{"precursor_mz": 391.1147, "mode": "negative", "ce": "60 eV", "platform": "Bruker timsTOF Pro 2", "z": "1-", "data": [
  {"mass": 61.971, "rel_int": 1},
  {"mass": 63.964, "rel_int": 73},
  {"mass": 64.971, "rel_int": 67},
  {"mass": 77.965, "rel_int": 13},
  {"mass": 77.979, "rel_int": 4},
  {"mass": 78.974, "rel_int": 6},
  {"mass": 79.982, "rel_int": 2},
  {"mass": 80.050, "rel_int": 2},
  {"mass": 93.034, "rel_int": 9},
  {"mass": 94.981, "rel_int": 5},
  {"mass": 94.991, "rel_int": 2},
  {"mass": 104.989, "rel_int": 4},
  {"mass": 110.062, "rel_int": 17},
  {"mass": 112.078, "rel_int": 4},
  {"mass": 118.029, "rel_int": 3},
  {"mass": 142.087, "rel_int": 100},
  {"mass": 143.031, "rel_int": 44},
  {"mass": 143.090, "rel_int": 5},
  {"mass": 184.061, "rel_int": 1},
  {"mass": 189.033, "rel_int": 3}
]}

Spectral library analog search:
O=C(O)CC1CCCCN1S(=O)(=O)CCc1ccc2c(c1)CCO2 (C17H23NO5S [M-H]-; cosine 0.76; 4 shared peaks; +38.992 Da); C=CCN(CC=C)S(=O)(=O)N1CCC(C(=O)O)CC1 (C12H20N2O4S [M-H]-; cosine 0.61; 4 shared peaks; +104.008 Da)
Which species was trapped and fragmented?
[M-H]-
Give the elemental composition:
C16H22F2N2O5S
Peak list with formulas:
142.087 C7H12NO2-; 112.078 C6H10NO-; 104.989 C2H3NO2S-; 93.034 C6H5O-; 78.974 HNO2S-; 77.965 NO2S-; 64.971 HO2S-; 63.964 O2S-
2D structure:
N1(S(=O)(=O)NC(C)c2ccc(OC(F)F)cc2)CCC(C(=O)OC)CC1
